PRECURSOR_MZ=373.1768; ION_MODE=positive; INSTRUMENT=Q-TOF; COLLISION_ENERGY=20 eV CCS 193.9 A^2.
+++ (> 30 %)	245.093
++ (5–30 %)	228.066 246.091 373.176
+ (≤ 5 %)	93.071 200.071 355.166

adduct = [M+H]+
neutral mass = 372.1685
candidate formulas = C20H30ClFOS (+1.4 ppm), C20H24N2O5 (+2.7 ppm), C16H30ClFO6 (-5.3 ppm), C15H33ClN2O2S2 (+6.2 ppm); 78 CHNOPSFCl formulas within 10 ppm
formula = C20H24N2O5
precursor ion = C20H25N2O5+
fragments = 245.093 C13H13N2O3+; 228.066 C13H10NO3+
smiles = COc1cccc(Oc2ccc(C(=O)NC3(CCO)CCOCC3)nc2)c1
